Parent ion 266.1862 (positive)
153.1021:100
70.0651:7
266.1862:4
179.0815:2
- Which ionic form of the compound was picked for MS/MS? [M+H]+
- Candidate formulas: C14H23N3O2 (-0.4 ppm), C9H24ClN7 (+2.8 ppm), C7H23N9S (-3.0 ppm), C11H24FN3O3 (-4.7 ppm)
- Proposed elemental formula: C14H23N3O2
- Assign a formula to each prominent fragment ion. 153.1021 C8H13N2O+; 70.0651 C4H8N+
- Fingerprint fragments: 70.0651 = pyrrolinium (proline/pyrrolidine immonium)
- SMILES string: N1(C(=O)NCCC(C)C)CCCC1c1cc(C)on1
- Substance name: 2-(5-METHYL-1,2-OXAZOL-3-YL)-N-(3-METHYLBUTYL)PYRROLIDINE-1-CARBOXAMIDE
- MS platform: Orbitrap ID-X
- Energy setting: 15% (normalized)
